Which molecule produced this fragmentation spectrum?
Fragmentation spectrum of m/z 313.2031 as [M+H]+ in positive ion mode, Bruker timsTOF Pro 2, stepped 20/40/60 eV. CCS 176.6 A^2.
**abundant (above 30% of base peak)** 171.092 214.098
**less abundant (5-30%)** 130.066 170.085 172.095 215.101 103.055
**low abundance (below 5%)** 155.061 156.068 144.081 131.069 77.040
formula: C18H24N4O
smiles: CN(CC1CCC1)C(=O)NC(c1ccccc1)c1nccn1C
